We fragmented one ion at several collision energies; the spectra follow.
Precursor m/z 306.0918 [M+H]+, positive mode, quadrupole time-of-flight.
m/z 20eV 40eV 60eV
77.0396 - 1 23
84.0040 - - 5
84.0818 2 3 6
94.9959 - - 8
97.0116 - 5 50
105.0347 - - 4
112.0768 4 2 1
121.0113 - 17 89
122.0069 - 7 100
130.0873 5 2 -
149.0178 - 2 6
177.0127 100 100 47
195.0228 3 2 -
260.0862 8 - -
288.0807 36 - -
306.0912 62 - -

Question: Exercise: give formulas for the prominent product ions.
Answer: 288.0807 C14H14N3O2S+, 177.0127 C8H5N2OS+, 77.0396 C6H5+
Question: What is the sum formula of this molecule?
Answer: C14H15N3O3S
Question: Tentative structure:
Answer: O=C(O)C1CCCN(C(=O)c2cc(-c3cccs3)[nH]n2)C1
